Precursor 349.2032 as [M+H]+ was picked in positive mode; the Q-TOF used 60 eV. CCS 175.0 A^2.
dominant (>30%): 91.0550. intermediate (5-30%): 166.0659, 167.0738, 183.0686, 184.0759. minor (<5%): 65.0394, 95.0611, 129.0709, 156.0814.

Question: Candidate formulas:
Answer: C15H29ClF4N2 (+1.1 ppm), C19H29N2O2P (-2.1 ppm), C21H24N4O (+2.6 ppm), C16H30FN2O3P (-5.4 ppm); 32 CHNOPSFCl formulas within 10 ppm
Question: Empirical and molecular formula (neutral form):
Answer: C21H24N4O
Question: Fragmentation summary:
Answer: 184.0759 C12H10NO+, 167.0738 C12H9N+, 166.0659 C12H8N+, 91.0550 C7H7+
Question: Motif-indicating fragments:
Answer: 91.0550 = benzyl/tropylium
Question: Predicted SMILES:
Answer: Cc1cnn(C2CCCN(C(=O)c3cccn3Cc3ccccc3)C2)c1
